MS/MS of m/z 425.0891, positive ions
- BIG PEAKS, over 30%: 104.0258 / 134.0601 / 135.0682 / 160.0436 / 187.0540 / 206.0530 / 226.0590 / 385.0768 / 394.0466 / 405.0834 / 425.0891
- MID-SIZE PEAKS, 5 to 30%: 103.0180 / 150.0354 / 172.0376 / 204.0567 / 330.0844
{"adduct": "[M+H]+", "formula": "C18H15F3N4O3S", "fragments": "405.0834 C18H15F2N4O3S+, 394.0466 C17H11F3N3O3S+, 385.0768 C18H14FN4O3S+, 226.0590 C10H7F3N3+, 134.0601 C8H8NO+", "neutral_losses": "FH (hydrogen fluoride) to 405.0834, CH5N (methylamine) to 394.0466", "name": "N-methyl-4-{[1-phenyl-5-(trifluoromethyl)-1H-pyrazol-4-yl]sulfamoyl}benzamide", "smiles": "O=S(=O)(Nc1cnn(-c2ccccc2)c1C(F)(F)F)c1ccc(C(=O)NC)cc1", "instrument": "Bruker timsTOF Pro 2", "collision_energy": "20/40/60 eV combined", "ccs": "193.3"}
